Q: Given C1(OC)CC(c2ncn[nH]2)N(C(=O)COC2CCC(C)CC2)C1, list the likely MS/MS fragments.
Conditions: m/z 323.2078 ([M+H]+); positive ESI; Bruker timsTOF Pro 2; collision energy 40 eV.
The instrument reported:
INTENSE (above 30% of base peak):
120.0566 [C6H6N3+]; 132.0664 [C5H10NO3+]; 137.0829 [C6H9N4+]; 169.1091 [C7H13N4O+]
MODERATE (5-30%):
70.0407 [C2H4N3+]; 74.0605 [C3H8NO+]; 100.0762 [C5H10NO+]; 209.1038 [C9H13N4O2+]
CCS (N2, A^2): 180.8
